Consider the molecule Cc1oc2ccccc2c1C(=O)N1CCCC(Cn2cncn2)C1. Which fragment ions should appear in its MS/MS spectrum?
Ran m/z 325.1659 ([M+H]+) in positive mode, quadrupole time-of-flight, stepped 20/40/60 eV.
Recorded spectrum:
77.039 5
103.055 11
131.050 4
159.045 100
193.110 4
256.134 5
325.167 9
